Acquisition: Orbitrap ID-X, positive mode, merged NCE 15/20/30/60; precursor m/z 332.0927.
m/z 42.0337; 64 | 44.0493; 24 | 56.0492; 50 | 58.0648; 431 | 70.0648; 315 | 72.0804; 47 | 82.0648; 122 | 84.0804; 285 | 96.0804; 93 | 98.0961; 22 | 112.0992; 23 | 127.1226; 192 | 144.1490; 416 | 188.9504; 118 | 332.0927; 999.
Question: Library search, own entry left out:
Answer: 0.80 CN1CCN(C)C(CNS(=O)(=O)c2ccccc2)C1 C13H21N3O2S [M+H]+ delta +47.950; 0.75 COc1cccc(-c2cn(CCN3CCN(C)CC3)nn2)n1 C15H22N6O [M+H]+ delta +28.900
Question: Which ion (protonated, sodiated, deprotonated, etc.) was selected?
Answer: [M+H]+
Question: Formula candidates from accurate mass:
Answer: C14H19Cl2N3O2 (0.0 ppm), C9H15F6NO5 (-0.1 ppm), C8H16F3N7S2 (-2.0 ppm), C12H23ClFNO2S2 (+3.5 ppm); 37 CHNOPSFCl formulas within 5 ppm
Question: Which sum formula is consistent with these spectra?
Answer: C14H19Cl2N3O2
Question: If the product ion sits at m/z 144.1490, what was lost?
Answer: C7H2Cl2O2
Question: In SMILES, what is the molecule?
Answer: CN1CCN(C)C(CNC(=O)c2c(O)cc(Cl)cc2Cl)C1
